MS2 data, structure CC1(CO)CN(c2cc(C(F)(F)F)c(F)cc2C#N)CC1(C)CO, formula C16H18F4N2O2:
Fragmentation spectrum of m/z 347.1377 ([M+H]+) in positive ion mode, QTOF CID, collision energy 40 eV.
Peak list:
311.1177[23]
299.1172[43]
282.0879[88]
281.0711[25]
270.0892[42]
269.0721[26]
268.0716[34]
267.0661[47]
257.0702[21]
231.0550[31]
217.0391[100]
215.0235[25]
CCS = 173.6
